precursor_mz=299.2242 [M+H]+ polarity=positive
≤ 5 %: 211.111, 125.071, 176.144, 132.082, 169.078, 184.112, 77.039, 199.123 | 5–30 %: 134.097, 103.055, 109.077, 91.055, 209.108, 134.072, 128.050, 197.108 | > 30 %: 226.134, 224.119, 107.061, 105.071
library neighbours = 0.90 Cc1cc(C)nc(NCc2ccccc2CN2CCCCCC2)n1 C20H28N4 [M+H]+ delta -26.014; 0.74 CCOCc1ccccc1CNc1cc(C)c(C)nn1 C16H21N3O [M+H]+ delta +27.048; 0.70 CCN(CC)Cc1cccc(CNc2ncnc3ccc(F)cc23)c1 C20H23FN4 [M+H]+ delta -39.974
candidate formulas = C15H27FN4O (+0.1 ppm), C18H26N4 (+3.9 ppm), C8H24F2N10 (+5.3 ppm), C15H30N4S (-7.4 ppm); 7 CHNOPSFCl formulas within 10 ppm
formula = C18H26N4
fragments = 226.134 C14H16N3+, 224.119 C14H14N3+, 134.097 C9H12N+, 109.077 C6H9N2+, 107.061 C6H7N2+, 105.071 C8H9+, 103.055 C8H7+, 91.055 C7H7+
diagnostic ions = 91.055 = benzyl/tropylium
rdbe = 8
smiles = Cc1cc(C)nc(NCc2ccccc2CN(C)C(C)C)n1
instrument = Bruker timsTOF Pro 2
collision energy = 40 eV
